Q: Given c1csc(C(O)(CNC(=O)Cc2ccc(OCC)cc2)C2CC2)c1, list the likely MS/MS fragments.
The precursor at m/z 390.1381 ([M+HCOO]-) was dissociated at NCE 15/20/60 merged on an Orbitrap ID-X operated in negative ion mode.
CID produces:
 mass/charge     Relative          ion
--------------------------------------
      44.998          100
     260.128           27   C15H18NO3-
     344.132            7  C19H22NO3S-
     106.042            7       C7H6O-
